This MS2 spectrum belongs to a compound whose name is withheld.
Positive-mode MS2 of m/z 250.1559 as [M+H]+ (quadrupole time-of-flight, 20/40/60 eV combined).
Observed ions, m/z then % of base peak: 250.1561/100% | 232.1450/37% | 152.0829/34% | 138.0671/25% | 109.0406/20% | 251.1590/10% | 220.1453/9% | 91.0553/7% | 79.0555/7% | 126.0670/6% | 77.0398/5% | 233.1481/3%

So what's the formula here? C13H19N3O2. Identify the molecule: 7-(4-methoxypyrimidin-2-yl)-1-oxa-7-azaspiro[3.6]decane. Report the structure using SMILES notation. COc1ccnc(N2CCCC3(CCO3)CC2)n1.
